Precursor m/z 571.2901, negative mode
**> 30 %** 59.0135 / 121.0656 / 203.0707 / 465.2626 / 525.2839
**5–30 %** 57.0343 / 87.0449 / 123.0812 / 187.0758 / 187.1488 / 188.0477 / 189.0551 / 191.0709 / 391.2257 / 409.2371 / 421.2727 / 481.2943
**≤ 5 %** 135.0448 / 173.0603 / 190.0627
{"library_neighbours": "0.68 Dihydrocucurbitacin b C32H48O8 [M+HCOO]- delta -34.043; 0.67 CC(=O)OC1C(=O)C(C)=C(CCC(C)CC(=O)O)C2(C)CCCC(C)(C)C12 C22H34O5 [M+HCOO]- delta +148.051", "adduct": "[M+HCOO]-", "formula": "C31H42O7", "fragments": "525.2839 C31H41O7-; 465.2626 C29H37O5-; 203.0707 C12H11O3-; 121.0656 C8H9O-; 59.0135 C2H3O2-", "class": "Steroid esters", "smiles": "CC(=O)OC1CC2(C)C(CCC3C4(C)C=CC(=O)C(C)C4C(O)C(=O)C32C)C1=C(CCC=C(C)C)C(=O)O", "name": "Helvolinic acid", "reported_from": "Chaetomidium setosum, Cephalosporium caerulens", "instrument": "Orbitrap ID-X, MSn scans merged into one pseudo-MS2", "collision_energy": "NCE 15/20/40/60 merged"}
